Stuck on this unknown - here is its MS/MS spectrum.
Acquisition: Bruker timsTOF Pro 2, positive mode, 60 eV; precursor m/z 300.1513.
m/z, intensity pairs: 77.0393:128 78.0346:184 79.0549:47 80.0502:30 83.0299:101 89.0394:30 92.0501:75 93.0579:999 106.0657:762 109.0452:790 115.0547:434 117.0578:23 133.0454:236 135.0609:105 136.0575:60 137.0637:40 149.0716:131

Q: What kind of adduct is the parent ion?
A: [M+H]+
Q: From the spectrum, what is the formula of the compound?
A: C17H18FN3O
Q: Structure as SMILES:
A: O=C(NCCc1cccnc1)NC1CC1c1cccc(F)c1
Q: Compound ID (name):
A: 3-[(1R,2S)-2-(3-fluorophenyl)cyclopropyl]-1-[2-(pyridin-3-yl)ethyl]urea
